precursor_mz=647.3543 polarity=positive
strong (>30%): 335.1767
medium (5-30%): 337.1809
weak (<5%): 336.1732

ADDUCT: [2M+Na]+
FORMULA: C19H24N2O2
PRECURSOR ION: C38H48N4NaO4+
INSTRUMENT: Bruker timsTOF Pro 2
COLLISION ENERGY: 60 eV
CCS: 260.4
